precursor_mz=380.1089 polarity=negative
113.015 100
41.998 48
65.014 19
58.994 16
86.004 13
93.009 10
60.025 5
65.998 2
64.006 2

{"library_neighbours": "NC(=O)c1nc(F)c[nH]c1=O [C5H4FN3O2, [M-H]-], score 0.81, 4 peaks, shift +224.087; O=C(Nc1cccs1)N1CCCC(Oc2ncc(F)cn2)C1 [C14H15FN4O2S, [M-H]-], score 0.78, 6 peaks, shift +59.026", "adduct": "[M-H]-", "formula": "C17H20FN3O4S", "fragments": "93.009 C4HN2O-, 65.014 C3HN2-", "smiles": "COc1cccc(S(=O)(=O)NC2CCC(Oc3ncc(F)cn3)CC2)c1", "instrument": "Orbitrap ID-X, MSn scans merged into one pseudo-MS2", "collision_energy": "NCE 15/20/40/60 merged"}
